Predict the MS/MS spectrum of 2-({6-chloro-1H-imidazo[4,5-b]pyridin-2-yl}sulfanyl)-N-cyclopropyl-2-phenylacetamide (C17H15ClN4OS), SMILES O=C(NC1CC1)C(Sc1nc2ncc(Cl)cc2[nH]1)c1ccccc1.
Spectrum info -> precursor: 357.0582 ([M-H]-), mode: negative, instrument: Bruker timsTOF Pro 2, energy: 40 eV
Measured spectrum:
TALL (> 30 %): 182.966. MEDIUM (5–30 %): 166.005, 207.044, 272.006 [C13H7ClN3S-], 300.000 [C14H7ClN3OS-]. SHORT (≤ 5 %): 152.001 [C6H3ClN3-], 241.042.
